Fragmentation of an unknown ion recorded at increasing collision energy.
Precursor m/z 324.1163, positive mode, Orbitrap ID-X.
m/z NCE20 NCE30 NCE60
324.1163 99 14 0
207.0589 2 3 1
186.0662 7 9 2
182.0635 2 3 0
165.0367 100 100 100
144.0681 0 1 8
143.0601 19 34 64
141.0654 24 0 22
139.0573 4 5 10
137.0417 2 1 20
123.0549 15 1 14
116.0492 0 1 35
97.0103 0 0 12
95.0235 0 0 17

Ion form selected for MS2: [M+H]+
Major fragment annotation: 165.0367 C9H9OS+, 143.0601 C9H7N2+, 139.0573 C8H11S+, 137.0417 C8H9S+, 116.0492 C8H6N+, 97.0103 C5H5S+
Top-ranked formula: C18H17N3OS
Q: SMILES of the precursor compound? O=C(NN=Cc1c[nH]c2ccccc12)c1csc2c1CCCC2
Which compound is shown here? N'-(1H-indol-3-ylmethylene)-4,5,6,7-tetrahydro-1-benzothiophene-3-carbohydrazide
